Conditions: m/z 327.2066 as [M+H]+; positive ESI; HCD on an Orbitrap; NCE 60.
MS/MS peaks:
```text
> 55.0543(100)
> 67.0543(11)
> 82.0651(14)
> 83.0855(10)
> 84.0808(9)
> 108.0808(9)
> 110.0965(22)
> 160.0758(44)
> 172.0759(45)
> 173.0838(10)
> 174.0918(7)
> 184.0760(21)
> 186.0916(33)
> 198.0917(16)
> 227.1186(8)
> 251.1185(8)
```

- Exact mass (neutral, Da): 326.1994
- State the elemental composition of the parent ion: C20H27N2O2+
- Fragmentation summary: 186.0916 C12H12NO+, 172.0759 C11H10NO+, 160.0758 C10H10NO+, 110.0965 C7H12N+, 55.0543 C4H7+
- Looking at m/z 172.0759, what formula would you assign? C11H10NO+
- Which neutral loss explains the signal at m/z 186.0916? C8H15NO
- Anyone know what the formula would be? C20H26N2O2
- Calc. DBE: 9
- Is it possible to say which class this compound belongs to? Cinchona alkaloids
- Classify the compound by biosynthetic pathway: Alkaloids / Tryptophan alkaloids
- Structural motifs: alcohol; methoxy; tertiary amine; benzene ring; pyridine; piperidine
- Please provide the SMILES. CCC1CN2CCC1CC2C(O)c1ccnc2ccc(OC)cc12
